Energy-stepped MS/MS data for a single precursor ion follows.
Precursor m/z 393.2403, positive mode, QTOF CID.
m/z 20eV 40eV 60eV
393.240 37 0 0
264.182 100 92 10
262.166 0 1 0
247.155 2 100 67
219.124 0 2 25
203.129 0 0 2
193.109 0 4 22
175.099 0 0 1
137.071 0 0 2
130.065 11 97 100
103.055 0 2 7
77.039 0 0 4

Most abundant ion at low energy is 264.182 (C13H22N5O+); at high energy it is 130.065 (C9H8N+).
Question: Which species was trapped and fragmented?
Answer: [M+H]+
Question: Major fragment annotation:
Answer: 264.182 C13H22N5O+; 247.155 C13H19N4O+; 219.124 C11H15N4O+; 193.109 C9H13N4O+; 130.065 C9H8N+
Question: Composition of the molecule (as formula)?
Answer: C22H28N6O
Question: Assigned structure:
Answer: c1cc(CNC2CCCN(c3cc(N4CCOCC4)ncn3)C2)c2[nH]ccc2c1
Question: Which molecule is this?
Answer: N-[(1H-indol-7-yl)methyl]-1-[6-(morpholin-4-yl)pyrimidin-4-yl]piperidin-3-amine
